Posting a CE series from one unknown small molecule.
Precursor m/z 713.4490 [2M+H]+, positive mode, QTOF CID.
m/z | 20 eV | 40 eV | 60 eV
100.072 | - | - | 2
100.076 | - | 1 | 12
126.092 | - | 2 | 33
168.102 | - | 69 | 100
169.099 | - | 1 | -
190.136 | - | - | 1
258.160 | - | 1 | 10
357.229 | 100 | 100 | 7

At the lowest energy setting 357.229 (C20H29N4O2+) is the base peak; at the highest, 168.102 (C9H14NO2+) is.
{"fragments": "357.229 C20H29N4O2+; 168.102 C9H14NO2+; 126.092 C7H12NO+; 100.076 C5H10NO+", "formula": "C20H28N4O2", "smiles": "CC(CC(=O)Nc1ccc2[nH]c(C(C)(C)C)nc2c1)N1CCCCC1=O", "name": "N-(2-tert-butyl-1H-1,3-benzodiazol-5-yl)-3-(2-oxopiperidin-1-yl)butanamide"}
